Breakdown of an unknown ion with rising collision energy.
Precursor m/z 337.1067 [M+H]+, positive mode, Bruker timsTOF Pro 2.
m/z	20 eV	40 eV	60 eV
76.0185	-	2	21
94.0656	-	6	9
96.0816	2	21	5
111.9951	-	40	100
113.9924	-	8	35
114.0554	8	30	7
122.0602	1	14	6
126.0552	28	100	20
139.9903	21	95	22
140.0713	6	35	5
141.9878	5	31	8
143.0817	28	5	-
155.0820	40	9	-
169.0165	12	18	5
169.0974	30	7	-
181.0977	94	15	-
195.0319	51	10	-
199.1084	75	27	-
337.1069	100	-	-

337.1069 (C15H18ClN4O3+) dominates at low energy and 111.9951 (C5H3ClN+) at high energy.
Question: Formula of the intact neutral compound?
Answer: C15H17ClN4O3
Question: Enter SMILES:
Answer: C1C(=O)N(C2CN(C(=O)c3cncc(Cl)c3)C2)CC1C(=O)NC
